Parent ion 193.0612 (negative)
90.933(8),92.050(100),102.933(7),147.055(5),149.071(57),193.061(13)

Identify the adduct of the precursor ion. [M-H]-
Candidate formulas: C7H12F2N2S (-2.3 ppm), C9H10N2O3 (-3.4 ppm)
Formula: C9H10N2O3
Observed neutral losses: CO2 (carbon dioxide) to 149.071; CH2O2 (formic acid (or H2O + CO)) to 147.055
Total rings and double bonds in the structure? 6
Assign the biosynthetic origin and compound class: Amino acids and Peptides > Small peptides
functional_groups: carboxylic acid, amide, aniline nitrogen, benzene ring
Propose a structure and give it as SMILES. Nc1ccc(C(=O)NCC(=O)O)cc1
Name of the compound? 4-Aminohippuric acid
What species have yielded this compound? Daphnia magna
Instrument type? Orbitrap ID-X
CE: NCE 30
